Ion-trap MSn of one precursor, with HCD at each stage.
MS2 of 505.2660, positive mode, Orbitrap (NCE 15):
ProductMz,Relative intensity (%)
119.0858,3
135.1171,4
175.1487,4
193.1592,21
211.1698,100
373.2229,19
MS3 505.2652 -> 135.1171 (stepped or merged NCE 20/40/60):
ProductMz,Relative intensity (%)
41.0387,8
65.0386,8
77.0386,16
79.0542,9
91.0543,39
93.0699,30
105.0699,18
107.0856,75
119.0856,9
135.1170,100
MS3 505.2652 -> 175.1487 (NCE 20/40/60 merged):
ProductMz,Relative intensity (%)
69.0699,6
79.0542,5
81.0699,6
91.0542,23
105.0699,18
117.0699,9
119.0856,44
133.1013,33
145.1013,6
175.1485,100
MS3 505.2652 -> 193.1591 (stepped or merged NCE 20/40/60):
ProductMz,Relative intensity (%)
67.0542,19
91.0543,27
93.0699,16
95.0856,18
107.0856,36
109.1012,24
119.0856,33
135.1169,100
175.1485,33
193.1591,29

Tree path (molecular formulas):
C24H41O11+ -(C14H26O11)-> C10H15+
C24H41O11+ -(C11H22O11)-> C13H19+
C24H41O11+ -(C11H20O10)-> C13H21O+
ADDUCT	[M+H]+
FORMULA	C24H40O11
CLASS	Fatty acyl glycosides
SMILES	CC1=CC(=O)CC(C)(C)C1CCC(C)OC1OC(COC2OCC(O)C(O)C2O)C(O)C(O)C1O
NAME	2-Cyclohexen-1-one, 3,5,5-trimethyl-4-(3-((6-O-beta-D-xylopyranosyl-beta-D-glucopyranosyl)oxy)butyl)-
MAIN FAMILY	Celastraceae
